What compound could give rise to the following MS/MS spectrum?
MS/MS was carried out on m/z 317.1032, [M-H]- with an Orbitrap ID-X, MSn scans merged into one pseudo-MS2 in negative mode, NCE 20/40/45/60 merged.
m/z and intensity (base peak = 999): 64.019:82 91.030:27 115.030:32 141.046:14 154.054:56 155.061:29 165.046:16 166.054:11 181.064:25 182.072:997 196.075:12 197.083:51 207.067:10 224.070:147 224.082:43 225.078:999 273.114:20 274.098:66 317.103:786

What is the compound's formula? C18H14N4O2. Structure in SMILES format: Nc1cccc(-c2cc3c(Oc4cccc(O)c4)ncnc3[nH]2)c1.
